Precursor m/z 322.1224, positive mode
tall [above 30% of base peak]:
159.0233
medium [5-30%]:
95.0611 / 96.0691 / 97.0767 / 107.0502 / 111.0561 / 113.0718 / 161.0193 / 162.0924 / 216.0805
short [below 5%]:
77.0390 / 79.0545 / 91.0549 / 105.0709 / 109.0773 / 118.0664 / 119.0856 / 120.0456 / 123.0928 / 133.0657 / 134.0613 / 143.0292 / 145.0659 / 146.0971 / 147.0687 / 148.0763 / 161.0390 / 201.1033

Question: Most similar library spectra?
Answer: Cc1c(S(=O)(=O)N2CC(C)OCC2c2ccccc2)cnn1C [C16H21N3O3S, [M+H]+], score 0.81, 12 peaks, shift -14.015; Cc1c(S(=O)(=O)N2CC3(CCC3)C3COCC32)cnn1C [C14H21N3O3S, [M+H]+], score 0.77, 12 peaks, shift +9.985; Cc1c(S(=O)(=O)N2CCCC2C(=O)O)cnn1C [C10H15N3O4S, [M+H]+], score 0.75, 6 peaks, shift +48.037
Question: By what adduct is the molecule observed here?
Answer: [M+H]+
Question: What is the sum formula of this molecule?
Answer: C15H19N3O3S
Question: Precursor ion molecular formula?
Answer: C15H20N3O3S+
Question: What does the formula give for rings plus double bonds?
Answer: 8
Question: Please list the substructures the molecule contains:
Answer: sulfonamide, benzene ring, pyrazole
Question: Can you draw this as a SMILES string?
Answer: Cc1c(S(=O)(=O)N2Cc3ccccc3OC(C)C2)cnn1C
Question: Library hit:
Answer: 4-[(1,5-dimethyl-1H-pyrazol-4-yl)sulfonyl]-2-methyl-2,3,4,5-tetrahydro-1,4-benzoxazepine
Question: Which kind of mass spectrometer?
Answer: Bruker timsTOF Pro 2
Question: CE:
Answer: 40 eV
Question: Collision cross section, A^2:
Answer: 165.8
